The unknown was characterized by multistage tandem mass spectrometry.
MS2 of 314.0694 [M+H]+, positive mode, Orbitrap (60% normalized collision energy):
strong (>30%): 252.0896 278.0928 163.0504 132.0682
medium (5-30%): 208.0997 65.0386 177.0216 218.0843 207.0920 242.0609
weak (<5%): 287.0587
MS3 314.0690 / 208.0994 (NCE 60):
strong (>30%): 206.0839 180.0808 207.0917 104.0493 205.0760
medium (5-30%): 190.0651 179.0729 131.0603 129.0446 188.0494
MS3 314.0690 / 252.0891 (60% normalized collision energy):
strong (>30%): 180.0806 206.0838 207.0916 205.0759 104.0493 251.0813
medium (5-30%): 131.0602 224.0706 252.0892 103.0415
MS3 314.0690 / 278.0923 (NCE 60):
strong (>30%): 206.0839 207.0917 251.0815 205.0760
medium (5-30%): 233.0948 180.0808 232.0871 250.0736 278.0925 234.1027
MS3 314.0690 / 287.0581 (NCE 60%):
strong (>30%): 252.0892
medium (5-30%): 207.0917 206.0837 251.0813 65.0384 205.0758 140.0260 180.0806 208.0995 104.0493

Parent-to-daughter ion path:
C16H13ClN3O2+, minus ClH gives C16H12N3O2+
C16H13ClN3O2+, minus CHN gives C15H12ClN2O2+
FORMULA	C16H12ClN3O2
CLASS	Pyrazoles
SMILES	Nc1c(-c2ccc(Cl)cc2)cnn1-c1ccc(C(=O)O)cc1
